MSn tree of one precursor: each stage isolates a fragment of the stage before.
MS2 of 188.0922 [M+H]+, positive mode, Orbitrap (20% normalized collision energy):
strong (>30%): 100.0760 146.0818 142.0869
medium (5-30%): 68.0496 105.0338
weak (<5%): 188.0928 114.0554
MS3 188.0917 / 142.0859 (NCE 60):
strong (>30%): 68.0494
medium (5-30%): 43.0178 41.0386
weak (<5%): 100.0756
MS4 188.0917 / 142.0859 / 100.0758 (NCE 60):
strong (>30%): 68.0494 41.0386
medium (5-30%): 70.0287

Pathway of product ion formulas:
C8H14NO4+, minus CH2O2 gives C7H12NO2+, minus C2H2O gives C5H10NO+
1. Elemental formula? C8H13NO4
2. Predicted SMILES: OC(=O)C1CC(OC)CN1C(C)=O
3. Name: (2R,4S)-1-acetyl-4-methoxypyrrolidine-2-carboxylic acid
